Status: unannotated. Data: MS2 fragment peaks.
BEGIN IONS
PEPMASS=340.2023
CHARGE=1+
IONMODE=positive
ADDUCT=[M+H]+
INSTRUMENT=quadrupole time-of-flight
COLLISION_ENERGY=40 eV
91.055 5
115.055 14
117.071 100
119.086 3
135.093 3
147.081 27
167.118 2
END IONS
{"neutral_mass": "339.1947", "precursor_ion": "C20H26N3O2+", "fragments": "147.081 C10H11O+, 117.071 C9H9+, 115.055 C9H7+, 91.055 C7H7+", "diagnostic_ions": "91.055 = benzyl/tropylium", "formula": "C20H25N3O2", "rdbe": "10", "groups": "lactam, benzene ring, pyrazole", "smiles": "Cc1nn(Cc2cccc3c2CCOC3)c(C)c1C1CCCC(=O)N1", "name": "6-{1-[(3,4-dihydro-1H-2-benzopyran-5-yl)methyl]-3,5-dimethyl-1H-pyrazol-4-yl}piperidin-2-one"}
